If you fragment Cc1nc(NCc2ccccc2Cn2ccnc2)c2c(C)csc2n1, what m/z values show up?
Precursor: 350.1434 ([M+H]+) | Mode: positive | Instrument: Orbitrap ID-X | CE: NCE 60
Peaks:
peak 91.0539 28 C7H7+
peak 103.0539 89 C8H7+
peak 120.0805 74 C8H10N+
peak 136.0213 68
peak 163.0322 1000 C8H7N2S+
peak 282.1064 27 C16H16N3S+
